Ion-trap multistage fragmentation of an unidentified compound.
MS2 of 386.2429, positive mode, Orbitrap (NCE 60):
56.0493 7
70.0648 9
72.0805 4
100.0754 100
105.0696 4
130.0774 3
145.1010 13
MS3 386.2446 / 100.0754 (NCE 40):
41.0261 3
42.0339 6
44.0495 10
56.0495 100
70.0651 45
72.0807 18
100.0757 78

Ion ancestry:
C22H32N3O3+, minus C17H22N2O2 gives C5H10NO+
What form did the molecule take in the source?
[M+H]+
What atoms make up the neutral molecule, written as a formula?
C22H31N3O3
Compound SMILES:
Cc1cc(C)cc(C2(C(=O)N3CCN(C(=O)CN4CCOCC4)CC3)CC2)c1
